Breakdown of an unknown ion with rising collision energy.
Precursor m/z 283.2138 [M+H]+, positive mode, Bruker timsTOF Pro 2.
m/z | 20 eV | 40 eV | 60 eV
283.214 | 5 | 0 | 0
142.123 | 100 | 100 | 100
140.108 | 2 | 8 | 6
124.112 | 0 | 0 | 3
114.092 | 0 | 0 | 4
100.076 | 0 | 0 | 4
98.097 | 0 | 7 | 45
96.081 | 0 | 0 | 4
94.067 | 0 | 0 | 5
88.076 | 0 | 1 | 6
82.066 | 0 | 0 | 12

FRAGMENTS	142.123 C8H16NO+; 98.097 C6H12N+; 82.066 C5H8N+
FORMULA	C14H26N4O2
SMILES	CCc1nc(CN(C)CC2CCN(CCO)CC2)no1
